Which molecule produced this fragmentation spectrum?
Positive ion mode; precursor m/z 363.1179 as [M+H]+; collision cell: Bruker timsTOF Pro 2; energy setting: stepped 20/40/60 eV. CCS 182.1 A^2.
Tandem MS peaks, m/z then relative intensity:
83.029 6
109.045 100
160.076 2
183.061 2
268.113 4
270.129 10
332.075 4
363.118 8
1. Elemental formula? C18H19FN2O3S
2. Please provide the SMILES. CN(Cc1ccccc1F)S(=O)(=O)c1ccc(N2CCCC2=O)cc1
